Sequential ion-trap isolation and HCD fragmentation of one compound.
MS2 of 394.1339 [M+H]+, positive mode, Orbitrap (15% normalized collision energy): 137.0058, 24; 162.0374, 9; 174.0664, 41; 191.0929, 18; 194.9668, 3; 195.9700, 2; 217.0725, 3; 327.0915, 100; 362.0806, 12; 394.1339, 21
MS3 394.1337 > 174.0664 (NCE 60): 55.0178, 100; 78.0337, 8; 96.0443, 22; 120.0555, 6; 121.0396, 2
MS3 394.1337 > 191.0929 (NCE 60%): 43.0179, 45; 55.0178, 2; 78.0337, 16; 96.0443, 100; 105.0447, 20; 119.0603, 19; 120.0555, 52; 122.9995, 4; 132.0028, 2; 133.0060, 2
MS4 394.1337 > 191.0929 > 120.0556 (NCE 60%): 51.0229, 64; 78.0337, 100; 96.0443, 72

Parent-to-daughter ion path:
C20H20N5O2S+ -(C11H12N2OS)-> C9H8N3O+
C20H20N5O2S+ -(C11H9NOS)-> C9H11N4O+ -(C3H5NO)-> C6H6N3+
{"formula": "C20H19N5O2S", "smiles": "O=C(CC(c1ccsc1)n1cccc1)NCCc1nc(-c2ccccn2)no1"}
